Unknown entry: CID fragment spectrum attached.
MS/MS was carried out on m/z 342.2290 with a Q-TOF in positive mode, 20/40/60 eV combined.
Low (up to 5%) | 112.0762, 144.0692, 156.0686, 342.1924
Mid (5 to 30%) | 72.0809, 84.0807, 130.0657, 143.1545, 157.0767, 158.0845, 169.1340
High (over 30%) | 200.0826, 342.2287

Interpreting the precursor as [M+H]+ gives M = 342.2290 - 1.0073, i.e. 341.2217 Da.
Candidate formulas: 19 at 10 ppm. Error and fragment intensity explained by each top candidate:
C11H29ClFN9 -0.4 ppm, 61%
C19H27N5O +0.5 ppm, 100%
C16H28FN5O2 -2.9 ppm, 52%
C17H32N3O2P -4.4 ppm, 42%
Highest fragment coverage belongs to C19H27N5O, which deviates by +0.5 ppm and has RDBE 9.
Assign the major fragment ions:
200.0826 C11H10N3O+, loss of C8H18N2
169.1340 C9H17N2O+, loss of C10H11N3
158.0845 C10H10N2+, loss of C9H18N3O
157.0767 C10H9N2+, loss of C9H19N3O
72.0809 C4H10N+, loss of C15H18N4O
Annotation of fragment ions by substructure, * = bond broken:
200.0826 *C(=O)NCc1cccc(-n2ccnc2)c1
169.1340 *C(=O)N1CCC(CN(C)CC)C1
158.0845 *Cc1cccc(-n2ccnc2)c1
157.0767 *Cc1cccc(-n2ccnc2)c1
Match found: C19H27N5O / N1(C(=O)NCc2cccc(-n3ccnc3)c2)CCC(CN(C)CC)C1
